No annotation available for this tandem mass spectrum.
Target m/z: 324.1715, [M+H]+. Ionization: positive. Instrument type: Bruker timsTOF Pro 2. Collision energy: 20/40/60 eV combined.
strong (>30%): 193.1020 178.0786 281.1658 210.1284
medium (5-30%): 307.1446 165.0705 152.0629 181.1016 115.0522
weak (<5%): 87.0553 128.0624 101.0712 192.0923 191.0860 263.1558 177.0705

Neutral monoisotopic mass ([M+H]+): 324.1715 - 1.0073 = 323.1642 Da
29 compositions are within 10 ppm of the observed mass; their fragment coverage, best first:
C19H21N3O2 +2.6 ppm, 97%
C12H18FN9O +7.4 ppm, 83%
C10H23FN7O2P +2.3 ppm, 78%
Annotation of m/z 263.1558 as C18H19N2+ requires C19H21N3O2; C12H18FN9O cannot supply it.
Most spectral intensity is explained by C19H21N3O2; it sits at +2.6 ppm with RDBE 11.
Explaining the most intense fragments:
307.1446 C19H19N2O2+, loss of ammonia (H3N)
281.1658 C18H21N2O+, loss of isocyanic acid (CHNO)
210.1284 C15H16N+, loss of C4H6N2O2
193.1020 C15H13+, loss of C4H9N3O2
178.0786 C14H10+, loss of C5H12N3O2
The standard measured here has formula C19H21N3O2 and structure c1cccc2c(C3=CCN(C(=O)C(C)NC(N)=O)CC3)cccc12.
